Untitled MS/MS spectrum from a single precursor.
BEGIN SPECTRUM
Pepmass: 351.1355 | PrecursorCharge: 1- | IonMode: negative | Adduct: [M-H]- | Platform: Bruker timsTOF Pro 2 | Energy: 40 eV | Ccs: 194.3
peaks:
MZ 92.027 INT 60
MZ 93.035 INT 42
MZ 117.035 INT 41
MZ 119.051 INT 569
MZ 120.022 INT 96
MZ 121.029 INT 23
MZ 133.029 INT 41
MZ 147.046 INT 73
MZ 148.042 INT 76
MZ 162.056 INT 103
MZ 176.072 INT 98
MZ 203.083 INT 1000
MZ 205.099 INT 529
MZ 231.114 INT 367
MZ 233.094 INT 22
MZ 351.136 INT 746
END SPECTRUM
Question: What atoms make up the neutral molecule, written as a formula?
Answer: C20H20N2O4
Question: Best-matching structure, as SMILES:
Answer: O=C(c1ccc(O)cc1)N1CCN(C(=O)C2COc3ccccc32)CC1
Question: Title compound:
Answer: 4-[4-(2,3-dihydro-1-benzofuran-3-carbonyl)piperazine-1-carbonyl]phenol
